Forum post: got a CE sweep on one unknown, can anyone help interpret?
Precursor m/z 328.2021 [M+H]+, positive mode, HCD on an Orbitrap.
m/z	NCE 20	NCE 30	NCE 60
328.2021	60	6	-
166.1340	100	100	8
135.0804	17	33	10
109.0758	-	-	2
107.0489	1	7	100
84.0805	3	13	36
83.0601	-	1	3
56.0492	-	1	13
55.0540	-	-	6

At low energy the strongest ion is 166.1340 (C9H16N3+), but at high energy 107.0489 (C7H7O+) outgrows it.
Annotated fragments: 166.1340 C9H16N3+; 135.0804 C9H11O+; 107.0489 C7H7O+; 84.0805 C5H10N+; 56.0492 C3H6N+
Which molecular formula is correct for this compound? C19H25N3O2
What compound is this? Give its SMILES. CCOc1ccc(CC(=O)N2CCC(c3ccnn3C)CC2)cc1
